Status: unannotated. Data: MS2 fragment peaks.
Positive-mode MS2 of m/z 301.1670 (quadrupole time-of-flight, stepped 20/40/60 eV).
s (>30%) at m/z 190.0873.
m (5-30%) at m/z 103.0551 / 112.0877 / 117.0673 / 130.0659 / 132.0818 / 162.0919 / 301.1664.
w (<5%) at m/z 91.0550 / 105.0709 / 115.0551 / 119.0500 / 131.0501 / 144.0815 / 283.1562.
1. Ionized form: [M+H]+
2. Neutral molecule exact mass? 300.1586
3. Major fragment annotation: 190.0873 C11H12NO2+; 162.0919 C10H12NO+; 132.0818 C9H10N+; 130.0659 C9H8N+; 115.0551 C9H7+; 112.0877 C5H10N3+; 103.0551 C8H7+
4. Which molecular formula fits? C16H20N4O2
5. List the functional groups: carboxylic acid; tertiary amine; benzene ring
6. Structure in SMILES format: c1cccc2c1C(C(=O)O)CN(Cc1nnc(CC)n1C)C2
